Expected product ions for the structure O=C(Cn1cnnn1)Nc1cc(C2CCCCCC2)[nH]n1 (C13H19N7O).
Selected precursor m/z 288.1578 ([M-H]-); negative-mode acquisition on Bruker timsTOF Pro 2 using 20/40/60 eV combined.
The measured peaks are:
81.009:2 121.065:2 178.135:73 190.135:10 204.114:17 218.130:3 233.141:9 260.152:100 288.158:43
